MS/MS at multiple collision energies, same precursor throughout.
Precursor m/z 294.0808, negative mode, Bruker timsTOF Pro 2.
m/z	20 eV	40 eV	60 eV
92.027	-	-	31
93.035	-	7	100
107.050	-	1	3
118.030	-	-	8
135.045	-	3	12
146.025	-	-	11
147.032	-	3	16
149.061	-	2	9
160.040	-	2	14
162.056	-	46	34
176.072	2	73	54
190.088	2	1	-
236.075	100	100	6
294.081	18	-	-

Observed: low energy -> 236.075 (C12H14NO2S-) base peak; high energy -> 93.035 (C6H5O-) base peak.
So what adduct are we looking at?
[M-H]-
Major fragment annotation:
236.075 C12H14NO2S-; 176.072 C10H10NO2-; 162.056 C9H8NO2-; 160.040 C9H6NO2-; 147.032 C8H5NO2-; 146.025 C8H4NO2-; 135.045 C8H7O2-; 93.035 C6H5O-
Predicted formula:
C14H17NO4S
Which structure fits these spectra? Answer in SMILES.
CC1CN(C(=O)c2cccc(OCC(=O)O)c2)CCS1
